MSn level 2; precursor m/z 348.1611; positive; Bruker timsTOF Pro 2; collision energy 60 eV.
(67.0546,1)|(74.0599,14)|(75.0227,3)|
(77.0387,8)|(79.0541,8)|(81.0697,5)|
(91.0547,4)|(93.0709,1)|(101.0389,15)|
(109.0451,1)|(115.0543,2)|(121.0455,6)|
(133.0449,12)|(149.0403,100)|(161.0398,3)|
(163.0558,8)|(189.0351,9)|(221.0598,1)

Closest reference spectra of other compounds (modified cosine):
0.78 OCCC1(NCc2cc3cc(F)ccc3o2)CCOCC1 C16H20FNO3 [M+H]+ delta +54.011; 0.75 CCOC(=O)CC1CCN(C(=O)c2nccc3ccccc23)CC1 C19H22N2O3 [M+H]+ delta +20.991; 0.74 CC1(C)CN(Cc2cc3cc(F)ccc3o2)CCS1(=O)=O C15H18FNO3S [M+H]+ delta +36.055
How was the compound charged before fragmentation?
[M+H]+
Possible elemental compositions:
C19H22FNO4 (+1.5 ppm), C15H21N7OS (+2.9 ppm), C10H27FN5O3PS (-5.2 ppm), C16H26FNO4S (-8.2 ppm); 53 CHNOPSFCl formulas within 10 ppm
State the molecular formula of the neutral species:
C19H22FNO4
Product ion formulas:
149.0403 C9H6FO+; 101.0389 C8H5+; 74.0599 C3H8NO+
Do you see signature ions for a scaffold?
77.0387 = phenyl
Degree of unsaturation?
9
Give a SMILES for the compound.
O=C(Cc1coc2cc(F)ccc12)N1CCOC2(CCOCC2)CC1
